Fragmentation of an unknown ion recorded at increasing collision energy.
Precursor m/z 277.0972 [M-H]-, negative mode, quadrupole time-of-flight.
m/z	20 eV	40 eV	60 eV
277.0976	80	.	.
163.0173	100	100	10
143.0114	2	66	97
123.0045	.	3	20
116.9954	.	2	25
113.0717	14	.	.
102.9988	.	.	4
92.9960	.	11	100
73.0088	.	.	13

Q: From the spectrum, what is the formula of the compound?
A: C12H14F4N2O
Q: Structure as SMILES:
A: CC(CN)N(C)C(=O)c1cc(F)cc(C(F)(F)F)c1
